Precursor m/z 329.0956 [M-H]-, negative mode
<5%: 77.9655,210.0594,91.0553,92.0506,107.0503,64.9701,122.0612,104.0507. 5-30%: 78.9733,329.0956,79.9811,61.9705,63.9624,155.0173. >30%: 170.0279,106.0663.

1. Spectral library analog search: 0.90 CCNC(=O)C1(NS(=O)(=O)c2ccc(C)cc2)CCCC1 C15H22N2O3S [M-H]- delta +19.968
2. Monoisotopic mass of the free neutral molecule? 330.1038
3. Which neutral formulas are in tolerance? C11H21Cl2FN4O2 (+1.0 ppm), C17H18N2O3S (-2.8 ppm), C15H12F2N6O (-3.6 ppm); 39 CHNOPSFCl formulas within 5 ppm
4. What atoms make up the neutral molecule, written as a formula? C17H18N2O3S
5. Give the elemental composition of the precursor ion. C17H17N2O3S-
6. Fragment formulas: 170.0279 C7H8NO2S-; 155.0173 C7H7O2S-; 106.0663 C7H8N-; 79.9811 H2NO2S-; 78.9733 HNO2S-; 77.9655 NO2S-; 63.9624 O2S-; 61.9705 NOS-
7. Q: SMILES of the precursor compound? Cc1ccc(S(=O)(=O)NC2CC(=O)N(c3ccccc3)C2)cc1
8. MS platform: Orbitrap ID-X, MSn scans merged into one pseudo-MS2
9. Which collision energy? NCE 20/40/45/60 merged
